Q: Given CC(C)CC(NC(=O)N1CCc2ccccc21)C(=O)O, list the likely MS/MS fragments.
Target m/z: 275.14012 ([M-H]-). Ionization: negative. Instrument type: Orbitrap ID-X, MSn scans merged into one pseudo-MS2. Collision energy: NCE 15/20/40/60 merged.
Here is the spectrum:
41.99819/77.6 66.03460/40.1 80.05021/2.5 82.06581/68.9 84.08154/5.6 113.06037/19.7 116.04961/9.5 118.06527/4.6 156.06544/100.0 275.13828/8.2
